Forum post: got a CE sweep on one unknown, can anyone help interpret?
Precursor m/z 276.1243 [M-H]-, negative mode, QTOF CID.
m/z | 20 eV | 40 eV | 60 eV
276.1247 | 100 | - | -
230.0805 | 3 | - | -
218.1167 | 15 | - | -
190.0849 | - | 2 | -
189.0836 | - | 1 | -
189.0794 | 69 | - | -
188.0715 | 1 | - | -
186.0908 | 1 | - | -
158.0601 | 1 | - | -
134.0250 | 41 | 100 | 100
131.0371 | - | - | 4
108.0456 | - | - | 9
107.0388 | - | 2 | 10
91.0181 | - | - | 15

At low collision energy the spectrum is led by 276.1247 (C15H18NO4-); at high energy, 134.0250 (C7H4NO2-) takes over.
Question: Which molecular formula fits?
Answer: C15H19NO4
Question: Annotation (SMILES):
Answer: CCOC(=O)COc1cccc(NC(=O)C2CCC2)c1
Question: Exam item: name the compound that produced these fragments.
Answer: ethyl 2-(3-cyclobutaneamidophenoxy)acetate
